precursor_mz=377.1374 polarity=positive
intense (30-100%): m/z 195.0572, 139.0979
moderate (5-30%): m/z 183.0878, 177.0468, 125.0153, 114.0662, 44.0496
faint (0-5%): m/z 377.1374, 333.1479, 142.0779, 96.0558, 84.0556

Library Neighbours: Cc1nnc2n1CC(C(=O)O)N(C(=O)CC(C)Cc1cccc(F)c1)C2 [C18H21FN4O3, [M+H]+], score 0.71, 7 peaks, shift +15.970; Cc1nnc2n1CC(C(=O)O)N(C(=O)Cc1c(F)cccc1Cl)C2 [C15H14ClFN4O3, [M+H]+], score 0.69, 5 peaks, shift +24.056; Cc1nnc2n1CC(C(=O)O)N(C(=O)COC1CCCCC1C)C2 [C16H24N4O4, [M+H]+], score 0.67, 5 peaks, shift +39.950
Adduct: [M+H]+
Neutral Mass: 376.1302
Formula: C18H21ClN4O3
Precursor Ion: C18H22ClN4O3+
Diagnostic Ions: 125.0153 = chlorobenzyl
Name: 7-[4-(4-chlorophenyl)-3-methylbutanoyl]-3-methyl-5H,6H,7H,8H-[1,2,4]triazolo[4,3-a]pyrazine-6-carboxylic acid
Smiles: C(c1ccc(Cl)cc1)C(C)CC(=O)N1Cc2nnc(C)n2CC1C(=O)O
Instrument: Orbitrap ID-X
Collision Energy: NCE 30
